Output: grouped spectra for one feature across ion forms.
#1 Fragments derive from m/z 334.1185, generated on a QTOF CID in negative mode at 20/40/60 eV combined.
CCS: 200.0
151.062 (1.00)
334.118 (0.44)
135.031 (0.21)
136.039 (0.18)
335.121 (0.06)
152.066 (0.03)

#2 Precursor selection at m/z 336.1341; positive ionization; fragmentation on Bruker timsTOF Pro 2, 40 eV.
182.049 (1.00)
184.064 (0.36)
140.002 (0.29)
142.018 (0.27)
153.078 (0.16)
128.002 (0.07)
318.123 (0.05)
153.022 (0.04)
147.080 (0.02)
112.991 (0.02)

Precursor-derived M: 335.1258 from 334.1185 as [M-H]-, 335.1268 from 336.1341 as [M+H]+.
{"formula": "C14H18ClN7O", "fragments": "from the [M-H]- precursor, 151.062 C6H7N4O-, 135.031 C5H3N4O-", "smiles": "n1cc(Cl)c(C(=O)Nc2nnc(C(C)C)[nH]2)nc1N1CCCC1", "name": "5-chloro-N-[5-(propan-2-yl)-4H-1,2,4-triazol-3-yl]-2-(pyrrolidin-1-yl)pyrimidine-4-carboxamide"}
